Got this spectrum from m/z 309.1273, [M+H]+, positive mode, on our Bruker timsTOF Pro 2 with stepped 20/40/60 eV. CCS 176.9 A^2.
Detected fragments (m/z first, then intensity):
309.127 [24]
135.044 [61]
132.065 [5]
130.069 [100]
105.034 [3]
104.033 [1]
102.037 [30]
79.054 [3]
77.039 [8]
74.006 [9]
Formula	C15H20N2O3S
Smiles	C1CN(C(C)C(=O)NCc2ccc3c(c2)OCO3)CCS1
